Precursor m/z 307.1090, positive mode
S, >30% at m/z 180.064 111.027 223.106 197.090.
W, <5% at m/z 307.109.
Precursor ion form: [M+H]+
Mass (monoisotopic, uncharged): 306.1014
Which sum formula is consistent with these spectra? C13H17F3N2OS
Determine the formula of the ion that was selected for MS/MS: C13H18F3N2OS+
Identify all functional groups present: urea; piperidine; thiophene; trifluoromethyl
Identity: N-[1-(thiophen-2-yl)ethyl]-3-(trifluoromethyl)piperidine-1-carboxamide
Which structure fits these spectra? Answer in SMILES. c1ccc(C(C)NC(=O)N2CCCC(C(F)(F)F)C2)s1
Which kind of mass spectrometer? Bruker timsTOF Pro 2
Which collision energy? 20 eV
CCS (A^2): 161.0
